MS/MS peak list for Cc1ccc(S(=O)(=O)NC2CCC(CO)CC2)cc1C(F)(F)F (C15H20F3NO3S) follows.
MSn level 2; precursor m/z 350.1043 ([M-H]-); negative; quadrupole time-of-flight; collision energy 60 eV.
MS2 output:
ms2 <- data.frame(mzs = c(174.0532, 159.0423, 165.9896, 175.0371, 238.0152, 154.0471, 141.0512, 135.0245, 114.0344, 134.0411, 121.0456, 155.0303, 140.0498, 137.9955, 126.0916, 79.9804, 63.9616, 185.9962, 200.0695, 158.0010),
  intensities = c(999, 356, 233, 154, 148, 137, 86, 78, 53, 48, 43, 38, 37, 36, 35, 33, 31, 28, 24, 24))
